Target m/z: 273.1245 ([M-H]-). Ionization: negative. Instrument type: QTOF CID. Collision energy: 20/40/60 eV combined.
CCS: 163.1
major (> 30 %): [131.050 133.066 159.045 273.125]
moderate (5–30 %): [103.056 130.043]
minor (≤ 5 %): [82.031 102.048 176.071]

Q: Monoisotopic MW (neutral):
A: 274.1317
Q: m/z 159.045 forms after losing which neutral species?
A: C5H10N2O
Q: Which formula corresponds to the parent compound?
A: C15H18N2O3
Q: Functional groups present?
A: amide, phenol, benzene ring
Q: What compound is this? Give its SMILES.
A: NC(=O)CC1CN(C(=O)C2CCc3cccc(O)c32)C1
